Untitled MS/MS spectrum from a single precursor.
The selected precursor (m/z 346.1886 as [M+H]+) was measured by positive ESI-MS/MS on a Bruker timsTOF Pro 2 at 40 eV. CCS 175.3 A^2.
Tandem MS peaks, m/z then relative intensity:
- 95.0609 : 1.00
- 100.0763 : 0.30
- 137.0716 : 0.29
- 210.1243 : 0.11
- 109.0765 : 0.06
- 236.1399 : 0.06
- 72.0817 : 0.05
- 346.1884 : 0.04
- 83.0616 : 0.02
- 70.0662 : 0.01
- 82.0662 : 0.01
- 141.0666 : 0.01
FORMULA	C17H23N5O3
SMILES	CC1CN(C(=O)CCc2ccnn2C)CC(c2nc(C3CC3)no2)O1
